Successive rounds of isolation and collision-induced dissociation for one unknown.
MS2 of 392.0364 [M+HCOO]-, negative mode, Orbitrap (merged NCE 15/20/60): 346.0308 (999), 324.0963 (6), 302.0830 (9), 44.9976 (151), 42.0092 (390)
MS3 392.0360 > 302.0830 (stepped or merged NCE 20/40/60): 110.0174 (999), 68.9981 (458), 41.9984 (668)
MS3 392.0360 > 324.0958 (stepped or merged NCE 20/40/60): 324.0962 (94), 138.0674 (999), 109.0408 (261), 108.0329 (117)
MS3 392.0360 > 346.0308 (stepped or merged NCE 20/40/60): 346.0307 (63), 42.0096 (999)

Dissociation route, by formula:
C15H15BrN5O3- -(CH2O2)-> C14H13BrN5O-
What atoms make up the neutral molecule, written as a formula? C14H14BrN5O. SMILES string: Cc1cc(-c2ccc(CNc3nnnn3C)o2)ccc1Br. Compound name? N-{[5-(4-bromo-3-methylphenyl)furan-2-yl]methyl}-1-methyl-1H-tetrazol-5-amine.
